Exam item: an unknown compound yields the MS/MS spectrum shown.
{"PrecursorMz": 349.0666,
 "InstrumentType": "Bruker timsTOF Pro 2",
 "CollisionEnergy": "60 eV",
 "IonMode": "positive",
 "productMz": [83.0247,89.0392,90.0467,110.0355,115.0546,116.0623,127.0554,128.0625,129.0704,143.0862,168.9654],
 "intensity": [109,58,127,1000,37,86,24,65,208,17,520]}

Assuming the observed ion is [M+H]+, M is 349.0666 - 1.0073 = 348.0593 Da.
The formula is C15H17BrN4O (+2.2 ppm, RDBE 9).
Here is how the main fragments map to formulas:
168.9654 C7H6Br+, loss of C8H12N4O
129.0704 C10H9+, loss of C5H9BrN4O
116.0623 C9H8+, loss of C6H10BrN4O
110.0355 C4H4N3O+, loss of C11H14BrN
90.0467 C7H6+, loss of C8H12BrN4O
Fragment-to-structure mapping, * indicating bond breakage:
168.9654 *Cc1ccc(Br)cc1
110.0355 *C(=O)c1ncn(C)n1
90.0467 *Cc1ccc(*)cc1
Solution: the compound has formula C15H17BrN4O and SMILES Cn1cnc(C(=O)N2CCCC2Cc2ccc(Br)cc2)n1.
